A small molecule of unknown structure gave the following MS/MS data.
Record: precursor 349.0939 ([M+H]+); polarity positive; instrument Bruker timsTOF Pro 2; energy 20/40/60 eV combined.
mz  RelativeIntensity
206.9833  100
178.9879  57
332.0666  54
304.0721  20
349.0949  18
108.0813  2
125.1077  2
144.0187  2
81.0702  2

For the [M+H]+ case the neutral comes to 349.0939 - 1.0073 = 348.0866 Da.
Formula: C15H16ClF3N2O2, +4.0 ppm, RDBE 7 (one of 106 candidates at 10 ppm).
Interpreting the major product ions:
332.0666 C15H14ClF3NO2+, loss of ammonia (H3N)
304.0721 C14H14ClF3NO+, loss of formamide (or NH3 + CO) (CH3NO)
206.9833 C8H3ClF3O+, loss of C7H14N2O
178.9879 C7H3ClF3+, loss of C8H14N2O2
Suggested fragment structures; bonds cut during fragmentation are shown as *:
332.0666 *C(=O)C1CCC(C)N(C(=O)c2cc(Cl)cc(C(F)(F)F)c2)C1
304.0721 *C1CCC(C)N(C(=O)c2cc(Cl)cc(C(F)(F)F)c2)C1
206.9833 *C(=O)c1cc(Cl)cc(C(F)(F)F)c1
178.9879 *c1cc(Cl)cc(C(F)(F)F)c1
Solution: 1-[3-chloro-5-(trifluoromethyl)benzoyl]-6-methylpiperidine-3-carboxamide (C15H16ClF3N2O2), SMILES CC1CCC(C(N)=O)CN1C(=O)c1cc(Cl)cc(C(F)(F)F)c1.
